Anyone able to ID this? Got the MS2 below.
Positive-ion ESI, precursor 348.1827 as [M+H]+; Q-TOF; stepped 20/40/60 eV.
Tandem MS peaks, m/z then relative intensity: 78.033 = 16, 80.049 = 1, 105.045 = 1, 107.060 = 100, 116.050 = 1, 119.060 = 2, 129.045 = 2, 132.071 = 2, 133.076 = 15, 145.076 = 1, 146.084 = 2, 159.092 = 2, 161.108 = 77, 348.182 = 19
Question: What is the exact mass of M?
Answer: 347.1746
Question: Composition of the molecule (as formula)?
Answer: C20H21N5O
Question: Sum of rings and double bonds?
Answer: 13
Question: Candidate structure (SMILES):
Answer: N1(c2ccccn2)CCC(N(C)C(=O)c2cnc3ccccc3n2)CC1
Question: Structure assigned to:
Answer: N-methyl-N-[1-(pyridin-2-yl)piperidin-4-yl]quinoxaline-2-carboxamide
